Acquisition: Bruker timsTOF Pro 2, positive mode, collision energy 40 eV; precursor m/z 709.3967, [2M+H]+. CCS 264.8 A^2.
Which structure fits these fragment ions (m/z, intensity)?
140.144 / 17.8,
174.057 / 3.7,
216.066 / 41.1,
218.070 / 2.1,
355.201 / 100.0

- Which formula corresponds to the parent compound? C21H26N2O3
- Top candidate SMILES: Cc1ccc2c(c1)C(=O)N(CCC(=O)N1CCCC3CCCCC31)C2=O
